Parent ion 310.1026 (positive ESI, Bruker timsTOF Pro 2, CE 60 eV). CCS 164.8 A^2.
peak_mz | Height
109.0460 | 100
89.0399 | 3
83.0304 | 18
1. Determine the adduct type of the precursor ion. [M+H]+
2. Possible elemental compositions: C6H18ClF2N7OS (+1.0 ppm), C14H16FN3O2S (+1.9 ppm), C11H20ClF4NS (+3.9 ppm); 47 CHNOPSFCl formulas within 10 ppm
3. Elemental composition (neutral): C14H16FN3O2S
4. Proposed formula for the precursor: C14H17FN3O2S+
5. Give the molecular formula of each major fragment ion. 109.0460 C7H6F+
6. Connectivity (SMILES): O=c1[nH]nc(SCc2ccccc2F)n1CC1CCCO1
